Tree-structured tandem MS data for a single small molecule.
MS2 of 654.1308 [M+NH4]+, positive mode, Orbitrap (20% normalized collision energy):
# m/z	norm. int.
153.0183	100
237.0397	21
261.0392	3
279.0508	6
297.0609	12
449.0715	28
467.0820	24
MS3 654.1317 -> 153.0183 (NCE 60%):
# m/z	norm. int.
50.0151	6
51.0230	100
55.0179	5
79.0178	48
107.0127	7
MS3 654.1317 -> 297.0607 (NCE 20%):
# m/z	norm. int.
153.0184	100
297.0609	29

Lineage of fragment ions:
C27H28NO18+ -(C20H23NO14)-> C7H5O4+
C27H28NO18+ -(C14H15NO10)-> C13H13O8+
1. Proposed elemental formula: C27H24O18
2. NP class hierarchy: Shikimates and Phenylpropanoids; Phenolic acids (C6-C1)
3. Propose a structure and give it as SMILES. O=C(OCC1OC(OC(=O)c2cc(O)c(O)c(O)c2)C(OC(=O)c2cc(O)c(O)c(O)c2)C(O)C1O)c1cc(O)c(O)c(O)c1
4. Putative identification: 1,2,6-Trigalloylglucose
